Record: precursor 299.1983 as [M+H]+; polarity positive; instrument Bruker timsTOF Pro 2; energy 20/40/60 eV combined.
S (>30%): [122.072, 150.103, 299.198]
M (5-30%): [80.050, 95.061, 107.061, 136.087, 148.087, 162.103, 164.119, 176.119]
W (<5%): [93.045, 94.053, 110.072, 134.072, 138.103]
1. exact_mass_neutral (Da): 298.1906
2. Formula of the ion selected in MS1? C16H23N6+
3. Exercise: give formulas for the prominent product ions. 176.119 C10H14N3+, 164.119 C9H14N3+, 150.103 C8H12N3+, 148.087 C8H10N3+, 136.087 C7H10N3+, 122.072 C6H8N3+, 107.061 C6H7N2+, 80.050 C5H6N+
4. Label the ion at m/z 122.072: C6H8N3+
5. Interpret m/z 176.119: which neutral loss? C6H9N3
6. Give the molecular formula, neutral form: C16H22N6
7. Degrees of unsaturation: 9
8. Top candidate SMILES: Cc1ccc(N2CCCN(c3nc(C)cnc3C)CC2)nn1
